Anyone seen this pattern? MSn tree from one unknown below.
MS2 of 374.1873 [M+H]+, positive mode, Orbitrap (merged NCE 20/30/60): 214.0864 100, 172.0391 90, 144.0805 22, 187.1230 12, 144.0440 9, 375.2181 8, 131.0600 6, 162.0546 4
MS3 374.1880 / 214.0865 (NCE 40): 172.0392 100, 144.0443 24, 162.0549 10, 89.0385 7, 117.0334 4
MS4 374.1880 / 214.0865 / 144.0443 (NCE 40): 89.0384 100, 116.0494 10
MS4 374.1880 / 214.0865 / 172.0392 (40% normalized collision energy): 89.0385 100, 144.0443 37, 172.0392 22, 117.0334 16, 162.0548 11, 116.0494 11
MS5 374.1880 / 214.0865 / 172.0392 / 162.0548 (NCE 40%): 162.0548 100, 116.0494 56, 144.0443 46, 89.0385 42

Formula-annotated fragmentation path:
C23H24N3O2+, minus C10H12N2 gives C13H12NO2+, minus C4H6O gives C9H6NO+
C23H24N3O2+, minus C10H12N2 gives C13H12NO2+, minus C3H6 gives C10H6NO2+
{"formula": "C23H23N3O2", "smiles": "CC(C)n1cc(C(=O)NCCc2c[nH]c3ccccc23)c2ccccc2c1=O"}
